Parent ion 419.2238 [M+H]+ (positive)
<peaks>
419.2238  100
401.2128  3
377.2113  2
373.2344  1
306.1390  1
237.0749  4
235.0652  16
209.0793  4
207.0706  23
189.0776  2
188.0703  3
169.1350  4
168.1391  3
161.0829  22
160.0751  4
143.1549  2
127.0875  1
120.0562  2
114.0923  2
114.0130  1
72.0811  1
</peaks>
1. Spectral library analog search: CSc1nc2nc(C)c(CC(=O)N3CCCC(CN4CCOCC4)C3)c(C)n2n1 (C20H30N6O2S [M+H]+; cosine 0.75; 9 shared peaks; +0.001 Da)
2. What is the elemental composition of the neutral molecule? C20H30N6O2S
3. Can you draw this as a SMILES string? CCC1CN(C(=O)Cc2c(C)nc3nc(SC)nn3c2C)C(CC)CN1C(C)=O
4. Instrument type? Bruker timsTOF Pro 2
5. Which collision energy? stepped 20/40/60 eV
6. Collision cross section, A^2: 201.9
